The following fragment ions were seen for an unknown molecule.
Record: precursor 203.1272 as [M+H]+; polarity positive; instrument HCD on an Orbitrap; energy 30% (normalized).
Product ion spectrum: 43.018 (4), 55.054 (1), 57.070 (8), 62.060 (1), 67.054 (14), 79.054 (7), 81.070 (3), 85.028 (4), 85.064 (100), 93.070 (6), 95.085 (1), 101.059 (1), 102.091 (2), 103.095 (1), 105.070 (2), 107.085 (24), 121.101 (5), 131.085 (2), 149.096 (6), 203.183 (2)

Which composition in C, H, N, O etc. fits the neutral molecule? C10H18O4
Inferred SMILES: C1CC(=O)OC1CC(O)CCC(C)O
